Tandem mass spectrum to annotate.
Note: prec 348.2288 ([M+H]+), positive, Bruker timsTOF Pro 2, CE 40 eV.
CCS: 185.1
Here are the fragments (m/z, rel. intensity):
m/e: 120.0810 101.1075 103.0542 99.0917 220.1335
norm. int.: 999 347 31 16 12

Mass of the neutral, [M+H]+ basis: 348.2288 - 1.0073 = 347.2215 Da
Taking C19H29N3O3 from the 20 candidates at 10 ppm (+1.8 ppm error, RDBE 7).
Given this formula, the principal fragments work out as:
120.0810 C8H10N+, loss of C11H20N2O3; phenylalanine immonium
103.0542 C8H7+, loss of C11H23N3O3
101.1075 C5H13N2+, loss of C14H17NO3
Assigned: (2R)-2-hydroxy-3-methyl-N-[1-(4-methylpiperazin-1-yl)-1-oxo-3-phenylpropan-2-yl]butanamide / C19H29N3O3 / CC(C)C(O)C(=O)NC(Cc1ccccc1)C(=O)N1CCN(C)CC1
